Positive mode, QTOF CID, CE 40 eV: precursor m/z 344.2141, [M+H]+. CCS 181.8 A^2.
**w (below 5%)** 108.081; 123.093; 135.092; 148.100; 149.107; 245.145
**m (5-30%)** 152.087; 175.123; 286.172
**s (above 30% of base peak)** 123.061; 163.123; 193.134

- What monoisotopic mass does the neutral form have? 343.2060
- Formula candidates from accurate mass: C20H26FN3O (+2.4 ppm), C12H25N9O3 (-3.5 ppm), C10H24F3N9O (+3.6 ppm), C17H30FN3OS (-7.4 ppm), C15H29N5O2S (+7.7 ppm); 25 CHNOPSFCl formulas within 10 ppm
- Molecular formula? C20H26FN3O
- For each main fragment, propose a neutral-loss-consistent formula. 286.172 C17H21FN3+; 193.134 C11H17N2O+; 175.123 C11H15N2+; 163.123 C10H15N2+; 123.061 C8H8F+
- Detected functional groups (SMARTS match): tertiary amine, benzene ring, imidazole, aryl fluoride
- Annotation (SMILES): CCn1cnc2c1CCN(Cc1cccc(C)c1F)C21CCOCC1
